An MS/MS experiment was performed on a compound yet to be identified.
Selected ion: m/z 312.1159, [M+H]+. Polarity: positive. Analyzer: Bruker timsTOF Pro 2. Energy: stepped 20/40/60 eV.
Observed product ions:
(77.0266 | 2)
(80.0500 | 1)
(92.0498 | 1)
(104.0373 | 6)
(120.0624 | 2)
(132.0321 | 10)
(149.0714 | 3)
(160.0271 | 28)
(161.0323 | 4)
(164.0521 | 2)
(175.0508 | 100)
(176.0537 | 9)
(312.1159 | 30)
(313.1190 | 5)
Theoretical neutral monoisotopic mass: 311.1081. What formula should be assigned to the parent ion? C14H16F2N3O3+. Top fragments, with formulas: 160.0271 C8H4N2O2+; 149.0714 C8H9N2O+; 132.0321 C7H4N2O+; 104.0373 C6H4N2+. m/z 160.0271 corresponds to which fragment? C8H4N2O2+. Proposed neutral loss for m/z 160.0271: C6H12F2NO. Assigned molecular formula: C14H15F2N3O3. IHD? 8. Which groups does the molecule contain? amide; alcohol; methoxy; pyridine; piperidine; pyrazole. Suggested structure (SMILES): FC1(F)CC(O)CN(C(=O)c2cnn3cccc(OC)c23)C1. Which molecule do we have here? 5,5-difluoro-1-{4-methoxypyrazolo[1,5-a]pyridine-3-carbonyl}piperidin-3-ol.
